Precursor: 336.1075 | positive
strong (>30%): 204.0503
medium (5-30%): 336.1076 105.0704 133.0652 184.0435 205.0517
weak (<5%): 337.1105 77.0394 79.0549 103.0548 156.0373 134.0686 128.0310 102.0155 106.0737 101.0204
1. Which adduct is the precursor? [M+H]+
2. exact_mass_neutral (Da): 335.0994
3. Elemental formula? C15H12F3N5O
4. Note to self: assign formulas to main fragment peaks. 204.0503 C6H5F3N5+; 184.0435 C6H4F2N5+; 133.0652 C9H9O+; 105.0704 C8H9+
5. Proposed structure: FC(F)(F)c1nnc2ccc(NC3CCOc4ccccc43)nn12
6. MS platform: Bruker timsTOF Pro 2
7. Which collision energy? stepped 20/40/60 eV
8. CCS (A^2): 175.8
